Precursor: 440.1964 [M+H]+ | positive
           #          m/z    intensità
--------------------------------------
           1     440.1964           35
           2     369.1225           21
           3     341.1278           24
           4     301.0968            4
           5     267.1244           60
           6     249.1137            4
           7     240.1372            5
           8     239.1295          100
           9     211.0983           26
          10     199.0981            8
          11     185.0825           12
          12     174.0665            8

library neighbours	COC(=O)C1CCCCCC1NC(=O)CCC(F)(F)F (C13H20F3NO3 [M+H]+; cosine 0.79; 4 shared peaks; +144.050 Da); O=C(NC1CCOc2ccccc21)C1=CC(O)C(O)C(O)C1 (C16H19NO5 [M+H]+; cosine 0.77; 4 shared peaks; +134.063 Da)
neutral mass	439.1887
candidate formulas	C22H26ClN7O (+0.9 ppm), C22H25F4N3O2 (+1.9 ppm), C16H27F2N5O7 (+2.9 ppm); 74 CHNOPSFCl formulas within 5 ppm
formula	C22H26ClN7O
fragments	267.1244 C15H15N4O+, 239.1295 C14H15N4+, 211.0983 C12H11N4+
groups	amide; pyridine; piperidine; pyrrolidine; imidazole; pyrazole; aryl chloride
smiles	O=C(C1CCCN(c2ccc3[nH]c(C4(n5cc(Cl)cn5)CC4)nc3n2)C1)N1CCCC1
instrument	Orbitrap ID-X
collision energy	NCE 20/45/60 merged
